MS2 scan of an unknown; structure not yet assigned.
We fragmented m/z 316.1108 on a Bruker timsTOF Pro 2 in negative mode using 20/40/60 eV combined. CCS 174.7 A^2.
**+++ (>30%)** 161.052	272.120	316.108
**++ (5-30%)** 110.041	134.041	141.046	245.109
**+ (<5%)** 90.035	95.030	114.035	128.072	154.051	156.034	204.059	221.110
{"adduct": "[M-H]-", "neutral_mass": "317.1176", "precursor_ion": "C16H15FN3O3-", "formula": "C16H16FN3O3", "smiles": "O=C(O)CC1CCCN1C(=O)c1cnn(-c2ccccc2F)c1"}
